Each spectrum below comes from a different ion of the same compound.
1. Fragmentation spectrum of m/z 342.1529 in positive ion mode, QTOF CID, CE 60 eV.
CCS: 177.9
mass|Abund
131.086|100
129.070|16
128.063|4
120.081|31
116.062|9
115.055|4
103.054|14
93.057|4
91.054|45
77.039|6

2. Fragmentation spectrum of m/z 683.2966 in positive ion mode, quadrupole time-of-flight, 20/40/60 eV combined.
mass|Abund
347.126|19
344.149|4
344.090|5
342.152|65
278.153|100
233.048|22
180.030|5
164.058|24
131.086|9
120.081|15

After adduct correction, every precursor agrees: 341.1456 from 342.1529 as [M+H]+; 341.1447 from 683.2966 as [2M+H]+.
- Molecular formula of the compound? C20H23NO2S
- What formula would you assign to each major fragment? from the [2M+H]+ precursor, 342.152 C20H24NO2S+; 278.153 C19H20NO+; 131.086 C10H11+; 120.081 C8H10N+
- Which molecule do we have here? N-[3-(methanesulfinylmethyl)-2-methylphenyl]-1,2,3,4-tetrahydronaphthalene-1-carboxamide
- Please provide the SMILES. Cc1c(CS(C)=O)cccc1NC(=O)C1CCCc2ccccc21
